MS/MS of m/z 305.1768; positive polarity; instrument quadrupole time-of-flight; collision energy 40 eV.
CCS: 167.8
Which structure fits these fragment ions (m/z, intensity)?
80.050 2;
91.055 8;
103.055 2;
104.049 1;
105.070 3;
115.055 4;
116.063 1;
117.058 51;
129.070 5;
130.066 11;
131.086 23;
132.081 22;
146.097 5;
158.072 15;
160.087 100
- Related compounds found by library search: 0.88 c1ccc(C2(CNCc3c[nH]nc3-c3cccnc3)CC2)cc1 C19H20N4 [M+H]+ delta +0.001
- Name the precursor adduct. [M+H]+
- Neutral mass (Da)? 304.1688
- Possible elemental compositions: C19H20N4 (+2.4 ppm), C9H18F2N10 (+3.7 ppm), C18H24O4 (+6.8 ppm), C14H26FN2O2P (-6.8 ppm), C10H23F3N4O3 (-8.9 ppm); 20 CHNOPSFCl formulas within 10 ppm
- Candidate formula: C19H20N4
- Compound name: N-{[3-(pyridin-3-yl)-1H-pyrazol-4-yl]methyl}-1,2,3,4-tetrahydronaphthalen-2-amine
- Give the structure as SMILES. c1cncc(-c2n[nH]cc2CNC2CCc3ccccc3C2)c1
